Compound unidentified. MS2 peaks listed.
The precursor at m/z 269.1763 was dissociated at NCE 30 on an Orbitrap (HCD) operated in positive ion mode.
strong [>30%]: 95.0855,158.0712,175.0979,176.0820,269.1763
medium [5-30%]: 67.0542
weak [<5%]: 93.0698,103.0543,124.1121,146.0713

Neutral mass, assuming [M+H]+: 269.1763 - 1.0073 = 268.1690 Da.
Considering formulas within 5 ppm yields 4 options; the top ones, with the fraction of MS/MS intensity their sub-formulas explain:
C16H20N4 +0.8 ppm, 87%
C12H25FO5 +1.6 ppm, 0%
C8H24N6O2S +3.3 ppm, 0%
C13H21FN4O -3.4 ppm, 38%
Selected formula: C16H20N4 (error +0.8 ppm, RDBE 9).
Fragment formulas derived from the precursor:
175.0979 C9H11N4+, loss of C7H10
158.0712 C9H8N3+, loss of C7H13N
146.0713 C8H8N3+, loss of C8H13N
95.0855 C7H11+, loss of C9H10N4
67.0542 C5H7+, loss of C11H14N4
Output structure c1ccc(-n2cnc(CNC3CC4CCC3C4)n2)cc1, formula C16H20N4.
